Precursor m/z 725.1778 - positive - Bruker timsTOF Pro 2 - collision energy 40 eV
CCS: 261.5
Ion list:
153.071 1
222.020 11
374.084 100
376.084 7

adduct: [2M+Na]+
formula: C17H18FNO4S
groups: methoxy, sulfonamide, benzene ring, aryl fluoride
smiles: COc1ccc(C(C)NS(=O)(=O)c2ccc3c(c2)CCO3)cc1F
